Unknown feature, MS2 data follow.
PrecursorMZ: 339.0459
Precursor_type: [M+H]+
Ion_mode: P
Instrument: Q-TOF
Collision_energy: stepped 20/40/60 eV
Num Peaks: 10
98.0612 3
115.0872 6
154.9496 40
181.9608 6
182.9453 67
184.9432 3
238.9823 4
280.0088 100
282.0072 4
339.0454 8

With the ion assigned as [M+H]+, the free molecule has mass 339.0459 - 1.0073 = 338.0386.
The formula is C13H15BrN4O2 (+2.3 ppm, RDBE 8).
Assign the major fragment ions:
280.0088 C11H11BrN3O+, loss of C2H5NO
238.9823 C9H8BrN2O+, loss of C4H8N2O
154.9496 C6H4Br+, loss of C7H12N4O2
115.0872 C5H11N2O+, loss of C8H5BrN2O
98.0612 C5H8NO+, loss of C8H8BrN3O
Result: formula C13H15BrN4O2, SMILES N(Cc1noc(-c2cccc(Br)c2)n1)C(C)CC(N)=O
